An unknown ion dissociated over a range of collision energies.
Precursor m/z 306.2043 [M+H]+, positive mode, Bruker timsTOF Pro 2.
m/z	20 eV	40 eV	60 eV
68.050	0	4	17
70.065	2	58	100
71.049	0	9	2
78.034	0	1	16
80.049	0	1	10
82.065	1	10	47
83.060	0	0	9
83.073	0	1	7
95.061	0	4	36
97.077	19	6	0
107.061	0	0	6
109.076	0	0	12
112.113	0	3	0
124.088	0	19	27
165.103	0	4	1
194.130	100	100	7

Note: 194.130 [C10H16N3O+] is the top peak at low CE, replaced by 70.065 [C4H8N+] once the energy is high.
Question: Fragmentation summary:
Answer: 194.130 C10H16N3O+, 124.088 C6H10N3+, 109.076 C6H9N2+, 97.077 C5H9N2+, 95.061 C5H7N2+, 82.065 C5H8N+, 70.065 C4H8N+, 68.050 C4H6N+
Question: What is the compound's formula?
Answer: C14H23N7O
Question: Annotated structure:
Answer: CCCn1nnnc1CN1CCCC1c1noc(C(C)C)n1
